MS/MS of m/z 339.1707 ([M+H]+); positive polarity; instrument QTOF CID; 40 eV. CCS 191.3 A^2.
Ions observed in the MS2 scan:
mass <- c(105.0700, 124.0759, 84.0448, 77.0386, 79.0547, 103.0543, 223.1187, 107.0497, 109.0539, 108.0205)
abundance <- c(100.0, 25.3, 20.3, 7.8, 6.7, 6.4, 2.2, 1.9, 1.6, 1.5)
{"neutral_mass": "338.1630", "precursor_ion": "C20H23N2O3+", "fragments": "124.0759 C7H10NO+; 105.0700 C8H9+; 84.0448 C4H6NO+", "diagnostic_ions": "77.0386 = phenyl", "formula": "C20H22N2O3", "rdbe": "11", "groups": "amide, lactam, benzene ring", "smiles": "c1c(OC(C)c2ccccc2)ccc(NC(=O)C2CCC(=O)N2)c1C"}
